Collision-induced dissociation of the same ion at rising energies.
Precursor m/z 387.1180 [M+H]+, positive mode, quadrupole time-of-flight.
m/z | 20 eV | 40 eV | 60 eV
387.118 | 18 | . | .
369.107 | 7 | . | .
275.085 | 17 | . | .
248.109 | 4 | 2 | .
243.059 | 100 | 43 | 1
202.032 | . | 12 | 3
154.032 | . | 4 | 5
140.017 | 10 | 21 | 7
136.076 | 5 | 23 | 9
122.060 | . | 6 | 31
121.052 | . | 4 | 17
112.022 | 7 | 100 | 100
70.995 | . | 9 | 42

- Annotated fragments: 275.085 C14H15N2O2S+, 140.017 C6H6NOS+, 136.076 C8H10NO+, 122.060 C7H8NO+, 121.052 C7H7NO+, 112.022 C5H6NS+
- Provide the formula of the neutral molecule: C20H19FN2O3S
- SMILES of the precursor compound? COc1ccc(COc2cccc(F)c2)cc1NC(=O)Cc1csc(C)n1
- Name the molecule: N-{5-[(3-fluorophenoxy)methyl]-2-methoxyphenyl}-2-(2-methyl-1,3-thiazol-4-yl)acetamide
